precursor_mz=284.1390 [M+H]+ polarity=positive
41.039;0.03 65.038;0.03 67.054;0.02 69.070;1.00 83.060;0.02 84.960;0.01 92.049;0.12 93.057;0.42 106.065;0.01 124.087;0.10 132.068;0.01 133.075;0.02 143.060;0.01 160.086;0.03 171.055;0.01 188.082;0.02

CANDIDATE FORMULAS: C8H21N5O4S (+1.1 ppm), C16H17N3O2 (-1.2 ppm), C11H18ClN7 (+1.8 ppm), C8H19ClFN7O (-2.3 ppm), C9H14FN9O (+4.2 ppm); 11 CHNOPSFCl formulas within 5 ppm
FORMULA: C16H17N3O2
SMILES: O=C(Nc1ccc(Oc2cnccn2)cc1)C1CCCC1
INSTRUMENT: Orbitrap ID-X
COLLISION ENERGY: NCE 60
